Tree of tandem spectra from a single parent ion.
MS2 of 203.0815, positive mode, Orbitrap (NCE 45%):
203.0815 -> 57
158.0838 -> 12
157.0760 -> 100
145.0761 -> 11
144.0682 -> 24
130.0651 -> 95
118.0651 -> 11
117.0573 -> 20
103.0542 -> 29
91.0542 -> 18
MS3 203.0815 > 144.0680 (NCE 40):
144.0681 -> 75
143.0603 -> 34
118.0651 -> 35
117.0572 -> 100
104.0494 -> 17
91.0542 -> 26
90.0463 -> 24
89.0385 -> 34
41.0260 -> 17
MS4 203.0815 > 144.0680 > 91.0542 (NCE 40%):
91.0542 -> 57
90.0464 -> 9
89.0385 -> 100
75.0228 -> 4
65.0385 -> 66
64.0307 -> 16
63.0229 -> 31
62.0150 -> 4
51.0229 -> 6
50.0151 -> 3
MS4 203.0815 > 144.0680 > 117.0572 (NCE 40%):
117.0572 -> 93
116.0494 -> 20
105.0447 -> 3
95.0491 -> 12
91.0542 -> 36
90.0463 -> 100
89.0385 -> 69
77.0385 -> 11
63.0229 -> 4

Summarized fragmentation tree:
C11H11N2O2+ -(C2H3O2)-> C9H8N2+ -(CHN)-> C8H7N+
ADDUCT	[M+H]+
FORMULA	C11H10N2O2
SMILES	O=C(O)Cn1cncc1-c1ccccc1
